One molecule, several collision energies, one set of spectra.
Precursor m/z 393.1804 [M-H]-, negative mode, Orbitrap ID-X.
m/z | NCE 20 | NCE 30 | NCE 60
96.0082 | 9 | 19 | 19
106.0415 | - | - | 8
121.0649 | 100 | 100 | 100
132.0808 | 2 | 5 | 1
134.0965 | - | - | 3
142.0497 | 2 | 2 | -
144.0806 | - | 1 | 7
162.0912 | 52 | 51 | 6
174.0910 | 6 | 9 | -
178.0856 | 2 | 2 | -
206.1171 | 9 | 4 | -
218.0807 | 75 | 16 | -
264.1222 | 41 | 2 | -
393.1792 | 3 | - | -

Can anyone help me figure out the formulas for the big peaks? 264.1222 C14H18NO4-; 218.0807 C12H12NO3-; 162.0912 C10H12NO-; 121.0649 C8H9O-
Write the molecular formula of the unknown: C23H26N2O4
Which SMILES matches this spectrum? CCOC(=O)C(Cc1c[nH]c2ccccc12)NC(=O)COc1ccc(CC)cc1
